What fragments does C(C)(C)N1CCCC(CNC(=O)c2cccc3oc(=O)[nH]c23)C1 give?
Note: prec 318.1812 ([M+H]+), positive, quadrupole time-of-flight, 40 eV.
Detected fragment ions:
318.183 6 C17H24N3O3+
276.135 6 C14H18N3O3+
162.020 100 C8H4NO3+
157.171 74 C9H21N2+
140.144 40 C9H18N+
138.129 2 C9H16N+
134.025 3 C7H4NO2+
115.124 52 C6H15N2+
106.029 4 C6H4NO+
98.097 62 C6H12N+
96.081 2 C6H10N+
86.097 10 C5H12N+
Ion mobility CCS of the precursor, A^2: 182.9
